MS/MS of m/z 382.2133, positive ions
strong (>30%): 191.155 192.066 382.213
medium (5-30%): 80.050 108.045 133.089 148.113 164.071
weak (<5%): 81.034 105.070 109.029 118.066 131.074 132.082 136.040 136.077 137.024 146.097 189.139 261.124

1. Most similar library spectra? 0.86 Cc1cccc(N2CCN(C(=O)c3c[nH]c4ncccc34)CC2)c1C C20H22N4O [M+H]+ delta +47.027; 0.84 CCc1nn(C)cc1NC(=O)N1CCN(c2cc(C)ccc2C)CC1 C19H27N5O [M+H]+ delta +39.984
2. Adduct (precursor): [M+H]+
3. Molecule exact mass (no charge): 381.2052
4. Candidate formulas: C22H27N3O3 (+2.1 ppm), C14H31N5O5S (+3.8 ppm), C18H33ClFNO4 (-5.7 ppm); 51 CHNOPSFCl formulas within 10 ppm
5. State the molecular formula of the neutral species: C22H27N3O3
6. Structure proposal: CCC(=O)Nc1ccc(O)c(C(=O)N2CCN(c3cccc(C)c3C)CC2)c1
7. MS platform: Bruker timsTOF Pro 2
8. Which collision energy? 20/40/60 eV combined
9. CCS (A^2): 197.1
